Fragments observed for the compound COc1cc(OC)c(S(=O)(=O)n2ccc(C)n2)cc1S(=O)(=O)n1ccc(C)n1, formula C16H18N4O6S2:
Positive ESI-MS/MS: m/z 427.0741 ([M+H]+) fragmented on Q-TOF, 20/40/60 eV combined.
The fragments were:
          mz       I(rel)
      75.024         11.2
      77.039         11.9
      92.026          7.2
     145.077         12.1
     199.007         11.9
     205.098          6.9
     233.093         10.3
     281.060         18.1
     297.055         12.8
     345.022        100.0
     363.032         13.3
     427.075          8.2
CCS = 190.5
